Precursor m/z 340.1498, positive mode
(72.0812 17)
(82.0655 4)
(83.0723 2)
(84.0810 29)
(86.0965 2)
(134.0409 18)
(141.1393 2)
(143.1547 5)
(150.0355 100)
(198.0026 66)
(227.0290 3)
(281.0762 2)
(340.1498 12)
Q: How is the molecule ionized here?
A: [M+H]+
Q: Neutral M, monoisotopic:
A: 339.1417
Q: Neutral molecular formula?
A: C16H22FN3O2S
Q: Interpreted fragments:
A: 198.0026 C8H5FNO2S+, 143.1547 C8H19N2+, 134.0409 C8H5FN+, 84.0810 C5H10N+, 72.0812 C4H10N+
Q: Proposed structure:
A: CCN(C)CC1CCN(S(=O)(=O)c2c[nH]c3cccc(F)c23)C1
Q: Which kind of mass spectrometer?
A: Bruker timsTOF Pro 2
Q: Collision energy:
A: 40 eV
Q: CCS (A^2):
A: 173.7
